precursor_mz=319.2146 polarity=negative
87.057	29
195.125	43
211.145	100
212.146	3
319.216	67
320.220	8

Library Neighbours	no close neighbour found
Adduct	[M-H]-
Formula	C17H28N4O2
Smiles	CC(NC(=O)CC1CCCCC1)C(=O)NCCc1nccn1C
Instrument	Bruker timsTOF Pro 2
Collision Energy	20/40/60 eV combined
Ccs	184.9
